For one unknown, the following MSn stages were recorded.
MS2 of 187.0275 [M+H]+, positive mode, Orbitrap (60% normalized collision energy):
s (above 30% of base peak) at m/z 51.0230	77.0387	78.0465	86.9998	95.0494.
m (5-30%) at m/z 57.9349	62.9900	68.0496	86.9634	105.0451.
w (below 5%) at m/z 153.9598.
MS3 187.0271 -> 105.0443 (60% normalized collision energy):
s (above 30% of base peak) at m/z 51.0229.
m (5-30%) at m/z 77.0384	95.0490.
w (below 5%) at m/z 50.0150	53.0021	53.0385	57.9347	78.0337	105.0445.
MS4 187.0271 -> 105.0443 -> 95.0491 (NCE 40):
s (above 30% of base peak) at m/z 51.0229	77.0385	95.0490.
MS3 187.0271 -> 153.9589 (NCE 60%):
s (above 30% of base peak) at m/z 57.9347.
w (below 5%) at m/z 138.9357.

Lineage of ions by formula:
C7H8ClN2O2+ -(CH3ClO2)-> C6H5N2+
1. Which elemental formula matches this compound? C7H7ClN2O2
2. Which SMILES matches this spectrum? O=C(O)c1n[nH]c(C2CC2)c1Cl
